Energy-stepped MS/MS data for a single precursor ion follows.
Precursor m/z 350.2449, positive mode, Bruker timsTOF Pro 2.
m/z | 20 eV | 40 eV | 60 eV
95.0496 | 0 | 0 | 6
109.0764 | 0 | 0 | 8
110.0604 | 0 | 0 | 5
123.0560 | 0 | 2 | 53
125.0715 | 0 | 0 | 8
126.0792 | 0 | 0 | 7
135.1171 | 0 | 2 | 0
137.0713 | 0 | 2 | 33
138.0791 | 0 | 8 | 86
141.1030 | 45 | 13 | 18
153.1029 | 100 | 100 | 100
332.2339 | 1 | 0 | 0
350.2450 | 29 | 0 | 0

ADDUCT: [M+H]+
FRAGMENTS: 153.1029 C8H13N2O+, 141.1030 C7H13N2O+, 138.0791 C7H10N2O+, 137.0713 C7H9N2O+, 123.0560 C6H7N2O+
FORMULA: C19H31N3O3
SMILES: CCc1nn(C)c(OC)c1CNC(=O)C1CC(O)(C2CCCCC2)C1
